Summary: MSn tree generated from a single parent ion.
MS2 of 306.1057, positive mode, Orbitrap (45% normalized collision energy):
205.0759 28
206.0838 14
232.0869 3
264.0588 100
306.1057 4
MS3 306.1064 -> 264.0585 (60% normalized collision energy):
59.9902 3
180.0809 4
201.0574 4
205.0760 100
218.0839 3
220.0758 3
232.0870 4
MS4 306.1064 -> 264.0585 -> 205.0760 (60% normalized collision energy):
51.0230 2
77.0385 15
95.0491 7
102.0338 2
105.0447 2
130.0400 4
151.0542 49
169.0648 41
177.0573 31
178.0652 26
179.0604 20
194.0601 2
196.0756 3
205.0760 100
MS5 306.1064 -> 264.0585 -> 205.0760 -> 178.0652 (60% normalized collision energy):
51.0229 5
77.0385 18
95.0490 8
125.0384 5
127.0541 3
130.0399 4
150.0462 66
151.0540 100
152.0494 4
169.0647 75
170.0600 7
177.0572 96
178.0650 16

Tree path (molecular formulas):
C18H16N3S+ -(C3H6)-> C15H10N3S+ -(CHNS)-> C14H9N2+ -(CHN)-> C13H8N+
1. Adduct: [M+H]+
2. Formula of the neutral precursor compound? C18H15N3S
3. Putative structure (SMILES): CCCSc1nnc2c3ccccc3c3ccccc3c2n1
